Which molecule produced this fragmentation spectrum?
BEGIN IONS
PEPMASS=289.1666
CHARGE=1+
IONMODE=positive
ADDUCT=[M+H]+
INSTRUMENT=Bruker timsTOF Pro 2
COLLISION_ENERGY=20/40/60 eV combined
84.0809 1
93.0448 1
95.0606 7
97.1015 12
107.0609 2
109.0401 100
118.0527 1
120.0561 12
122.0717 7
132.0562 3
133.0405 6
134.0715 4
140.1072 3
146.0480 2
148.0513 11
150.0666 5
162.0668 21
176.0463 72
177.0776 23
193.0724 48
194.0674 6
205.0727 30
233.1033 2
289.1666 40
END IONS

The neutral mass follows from [M+H]+ as 289.1666 - 1.0073 = 288.1593 Da.
Tolerance 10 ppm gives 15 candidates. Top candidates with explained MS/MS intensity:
C15H20N4O2 +2.4 ppm, 98%
C13H25N2O3P -3.3 ppm, 95%
C10H21ClN8 +5.4 ppm, 93%
The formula C15H20N4O2 best accounts for the observed fragments, at +2.4 ppm and RDBE 8.
Proposed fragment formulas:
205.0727 C9H9N4O2+, loss of C6H12
193.0724 C8H9N4O2+, loss of C7H12
177.0776 C8H9N4O+, loss of C7H12O
176.0463 C8H6N3O2+, loss of C7H15N
148.0513 C7H6N3O+, loss of C8H15NO
120.0561 C6H6N3+, loss of C9H15NO2
109.0401 C5H5N2O+, loss of C10H16N2O
97.1015 C7H13+, loss of C8H8N4O2
95.0606 C5H7N2+, loss of C10H14N2O2
Fragmentation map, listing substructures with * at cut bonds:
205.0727 *CNC(=O)c1cc(-c2ccn(C)n2)on1
193.0724 *NC(=O)c1cc(-c2ccn(C)n2)on1
176.0463 *C(=O)c1cc(-c2ccn(C)n2)on1
148.0513 *c1cc(-c2ccn(C)n2)on1
Assigned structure CC(C)C1CC1CNC(=O)c1cc(-c2ccn(C)n2)on1; molecular formula C15H20N4O2.
